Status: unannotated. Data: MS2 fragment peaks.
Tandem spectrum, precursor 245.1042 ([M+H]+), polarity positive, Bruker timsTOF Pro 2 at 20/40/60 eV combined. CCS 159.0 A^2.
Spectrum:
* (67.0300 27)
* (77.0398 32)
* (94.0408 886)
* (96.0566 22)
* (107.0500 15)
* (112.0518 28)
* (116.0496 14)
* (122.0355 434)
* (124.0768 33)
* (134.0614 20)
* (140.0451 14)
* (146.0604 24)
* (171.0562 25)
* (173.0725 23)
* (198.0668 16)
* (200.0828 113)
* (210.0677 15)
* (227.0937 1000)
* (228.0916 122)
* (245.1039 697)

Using [M+H]+, the arithmetic 245.1042 - 1.0073 gives 244.0969 Da for M.
Neutral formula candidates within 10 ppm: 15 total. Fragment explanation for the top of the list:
C9H13FN4O3 -1.0 ppm, 49%
C12H12N4O2 +3.7 ppm, 88%
C8H17FO7 +4.5 ppm, 36%
C12H20OS2 +5.6 ppm, 35%
The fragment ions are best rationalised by C12H12N4O2 (delta +3.7 ppm, RDBE 9).
Top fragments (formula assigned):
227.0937 C12H11N4O+, loss of water (H2O)
200.0828 C11H10N3O+, loss of formamide (or NH3 + CO) (CH3NO)
124.0768 C7H10NO+, loss of C5H3N3O
122.0355 C5H4N3O+, loss of C7H9NO
94.0408 C4H4N3+, loss of C8H9NO2
77.0398 C6H5+, loss of C6H8N4O2; phenyl
The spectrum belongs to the C12H12N4O2 compound c1(NC(=O)c2nccnc2N)cccc(C)c1O.
